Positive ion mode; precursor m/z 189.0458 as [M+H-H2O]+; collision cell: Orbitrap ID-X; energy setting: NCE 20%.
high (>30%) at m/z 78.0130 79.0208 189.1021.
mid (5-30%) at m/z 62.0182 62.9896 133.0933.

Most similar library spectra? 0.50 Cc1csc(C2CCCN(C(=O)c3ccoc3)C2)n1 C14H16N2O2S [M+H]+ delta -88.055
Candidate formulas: C10H7FN2O2 (-0.3 ppm), C11H11O2P (-2.8 ppm), C12H11ClO (-3.7 ppm), C5H10F4N2S (-4.8 ppm); 6 CHNOPSFCl formulas within 5 ppm
What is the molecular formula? C10H7FN2O2
